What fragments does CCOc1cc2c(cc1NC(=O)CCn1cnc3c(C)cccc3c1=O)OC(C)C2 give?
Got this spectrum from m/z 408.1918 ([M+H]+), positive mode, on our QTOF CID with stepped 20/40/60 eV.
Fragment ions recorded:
m/e	rel. int.	label
149.062	158
161.071	786	C9H9N2O+
164.071	179	C9H10NO2+
189.079	133	C11H11NO2+
202.087	160	C12H12NO2+
215.082	999	C12H11N2O2+
248.129	167	C14H18NO3+
408.193	600	C23H26N3O4+
CCS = 205.5
